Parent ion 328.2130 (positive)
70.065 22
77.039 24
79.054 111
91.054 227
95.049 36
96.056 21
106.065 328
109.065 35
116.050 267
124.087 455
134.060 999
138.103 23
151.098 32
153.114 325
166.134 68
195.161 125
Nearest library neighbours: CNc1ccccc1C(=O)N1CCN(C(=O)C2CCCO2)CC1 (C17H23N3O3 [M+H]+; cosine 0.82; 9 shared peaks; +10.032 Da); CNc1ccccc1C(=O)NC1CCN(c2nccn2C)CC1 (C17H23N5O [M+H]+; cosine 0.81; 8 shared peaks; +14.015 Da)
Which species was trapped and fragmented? [M+H]+
Possible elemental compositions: C18H25N5O (-0.6 ppm), C18H33NS2 (+0.9 ppm), C13H25F4N5 (+3.4 ppm), C17H29NO5 (+3.5 ppm), C15H26FN5O2 (-4.1 ppm); 9 CHNOPSFCl formulas within 5 ppm
Anyone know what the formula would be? C18H25N5O
For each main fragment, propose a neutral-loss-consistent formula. 195.161 C10H19N4+, 153.114 C7H13N4+, 134.060 C8H8NO+, 124.087 C6H10N3+, 116.050 C8H6N+, 106.065 C7H8N+, 91.054 C7H7+, 79.054 C6H7+
Output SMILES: CNc1ccccc1C(=O)N1CCCC(c2nncn2C(C)C)C1
Instrument: Orbitrap ID-X
Collision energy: NCE 60
